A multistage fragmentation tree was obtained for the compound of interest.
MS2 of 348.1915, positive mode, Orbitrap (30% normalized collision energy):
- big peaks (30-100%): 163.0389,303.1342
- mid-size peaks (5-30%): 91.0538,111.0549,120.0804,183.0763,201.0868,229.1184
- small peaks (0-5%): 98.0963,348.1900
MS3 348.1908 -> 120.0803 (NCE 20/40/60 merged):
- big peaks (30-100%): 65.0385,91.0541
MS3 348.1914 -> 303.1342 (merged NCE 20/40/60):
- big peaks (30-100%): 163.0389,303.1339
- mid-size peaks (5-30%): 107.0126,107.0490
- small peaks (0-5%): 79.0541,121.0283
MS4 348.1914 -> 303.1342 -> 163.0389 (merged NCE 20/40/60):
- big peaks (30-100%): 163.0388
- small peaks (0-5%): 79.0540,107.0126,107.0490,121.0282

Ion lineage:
C18H26N3O4+ -(C10H16N2O4)-> C8H10N+
C18H26N3O4+ -(C2H7N)-> C16H19N2O4+ -(C7H12N2O)-> C9H7O3+
ADDUCT: [M+H]+
FORMULA: C18H25N3O4
SMILES: CN(C)C(=O)N1CCC(CNC(=O)c2cccc3c2OCCO3)CC1
